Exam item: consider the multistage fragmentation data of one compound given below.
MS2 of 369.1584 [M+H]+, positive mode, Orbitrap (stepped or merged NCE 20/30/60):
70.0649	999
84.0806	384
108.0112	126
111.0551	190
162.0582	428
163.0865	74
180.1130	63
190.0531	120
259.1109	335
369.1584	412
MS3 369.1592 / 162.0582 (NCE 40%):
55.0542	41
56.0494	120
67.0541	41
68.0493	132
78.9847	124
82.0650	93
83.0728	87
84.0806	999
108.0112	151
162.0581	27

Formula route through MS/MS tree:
C16H25N4O4S+, minus C10H13N3O2 gives C6H12NO2S+
Question: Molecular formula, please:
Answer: C16H24N4O4S
Question: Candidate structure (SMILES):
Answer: Cc1ccc(OC2CCN(C(=O)C3CCN(S(C)(=O)=O)CC3)C2)nn1
